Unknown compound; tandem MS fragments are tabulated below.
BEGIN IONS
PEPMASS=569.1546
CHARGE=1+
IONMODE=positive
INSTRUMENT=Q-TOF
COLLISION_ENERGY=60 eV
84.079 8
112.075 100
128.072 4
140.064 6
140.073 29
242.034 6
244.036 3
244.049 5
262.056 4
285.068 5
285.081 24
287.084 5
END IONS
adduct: [2M+H]+
neutral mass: 284.0728
formula: C13H14ClFN2O2
groups: amide; lactam; benzene ring; aryl fluoride; aryl chloride
smiles: CN1CC(C(=O)Nc2ccc(F)c(Cl)c2)CCC1=O
name: N-(3-chloro-4-fluorophenyl)-1-methyl-6-oxopiperidine-3-carboxamide
